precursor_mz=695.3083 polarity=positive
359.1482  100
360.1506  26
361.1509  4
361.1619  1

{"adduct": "[2M+Na]+", "formula": "C19H20N4O2", "precursor_ion": "C38H40N8NaO4+", "fragments": "359.1482 C19H20N4NaO2+", "instrument": "Bruker timsTOF Pro 2", "collision_energy": "40 eV", "ccs": "249.2"}
